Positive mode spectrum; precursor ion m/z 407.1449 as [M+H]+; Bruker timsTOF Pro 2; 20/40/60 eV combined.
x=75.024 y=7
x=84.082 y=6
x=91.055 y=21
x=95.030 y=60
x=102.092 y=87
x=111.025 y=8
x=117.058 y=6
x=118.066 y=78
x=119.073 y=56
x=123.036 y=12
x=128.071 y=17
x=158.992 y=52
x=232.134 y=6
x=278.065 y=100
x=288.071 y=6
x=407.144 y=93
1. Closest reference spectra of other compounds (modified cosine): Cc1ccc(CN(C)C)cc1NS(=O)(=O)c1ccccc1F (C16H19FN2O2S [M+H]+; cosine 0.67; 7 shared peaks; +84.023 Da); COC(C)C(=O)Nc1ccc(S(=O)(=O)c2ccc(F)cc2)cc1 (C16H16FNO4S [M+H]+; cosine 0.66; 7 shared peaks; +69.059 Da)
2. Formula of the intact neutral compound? C20H23FN2O4S
3. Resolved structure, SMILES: CC1CN(C(=O)C(Cc2ccccc2)NS(=O)(=O)c2ccccc2F)CCO1
